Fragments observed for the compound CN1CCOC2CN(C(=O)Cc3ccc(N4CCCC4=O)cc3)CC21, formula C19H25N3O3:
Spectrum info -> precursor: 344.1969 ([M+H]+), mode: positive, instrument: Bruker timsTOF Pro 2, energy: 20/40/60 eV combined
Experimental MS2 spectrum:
**major, 30-100%** 143.1184 [C7H15N2O+], 174.0919 [C11H12NO+], 344.1980 [C19H26N3O3+]
**moderate, 5-30%** 86.0608 [C4H8NO+], 106.0657 [C7H8N+], 202.0869 [C12H12NO2+]
**minor, 0-5%** 68.0503 [C4H6N+], 76.0763 [C3H10NO+], 99.0926 [C5H11N2+], 114.0920 [C6H12NO+], 126.0922 [C7H12NO+], 131.0865 [C10H11+], 269.1297 [C16H17N2O2+]
